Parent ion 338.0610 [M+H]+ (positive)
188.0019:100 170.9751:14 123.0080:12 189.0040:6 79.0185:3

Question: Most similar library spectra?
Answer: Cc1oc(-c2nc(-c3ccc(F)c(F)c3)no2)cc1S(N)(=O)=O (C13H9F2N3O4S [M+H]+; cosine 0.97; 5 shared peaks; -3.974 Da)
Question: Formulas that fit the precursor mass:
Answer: C14H9F6NO2 (-0.1 ppm), C14H12FN3O4S (+1.4 ppm), C9H19Cl2FN3O3P (+3.6 ppm); 96 CHNOPSFCl formulas within 10 ppm
Question: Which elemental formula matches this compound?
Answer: C14H12FN3O4S
Question: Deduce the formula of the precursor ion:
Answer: C14H13FN3O4S+
Question: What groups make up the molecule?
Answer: sulfonamide; benzene ring; furan; aryl fluoride
Question: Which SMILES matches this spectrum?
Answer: Cc1cc(-c2noc(-c3cc(S(N)(=O)=O)c(C)o3)n2)ccc1F
Question: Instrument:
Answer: Bruker timsTOF Pro 2
Question: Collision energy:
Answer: stepped 20/40/60 eV
Question: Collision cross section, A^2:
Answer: 179.7
